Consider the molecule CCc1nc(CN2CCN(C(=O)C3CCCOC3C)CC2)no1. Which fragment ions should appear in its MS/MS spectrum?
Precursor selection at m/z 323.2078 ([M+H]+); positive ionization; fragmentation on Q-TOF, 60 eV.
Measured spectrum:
"m/e","Abund"
"70.029","15"
"70.065","42"
"79.054","17"
"81.070","15"
"97.076","16"
"99.092","100"
"123.056","19"
"125.072","22"
